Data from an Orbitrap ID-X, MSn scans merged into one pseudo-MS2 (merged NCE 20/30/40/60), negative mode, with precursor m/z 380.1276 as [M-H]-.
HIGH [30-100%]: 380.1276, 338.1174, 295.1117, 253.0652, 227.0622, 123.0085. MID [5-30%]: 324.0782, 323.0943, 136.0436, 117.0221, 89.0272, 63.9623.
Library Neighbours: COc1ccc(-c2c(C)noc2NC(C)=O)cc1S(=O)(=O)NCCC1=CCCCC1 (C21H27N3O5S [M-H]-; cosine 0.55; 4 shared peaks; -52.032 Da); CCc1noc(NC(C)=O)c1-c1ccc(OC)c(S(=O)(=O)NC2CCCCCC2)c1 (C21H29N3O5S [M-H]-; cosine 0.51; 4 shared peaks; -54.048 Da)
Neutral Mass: 381.1358
Formula: C17H23N3O5S
Smiles: COc1ccc(-c2c(C)noc2NC(C)=O)cc1S(=O)(=O)NC(C)(C)C
Name: N-{4-[3-(TERT-BUTYLSULFAMOYL)-4-METHOXYPHENYL]-3-METHYL-1,2-OXAZOL-5-YL}ACETAMIDE
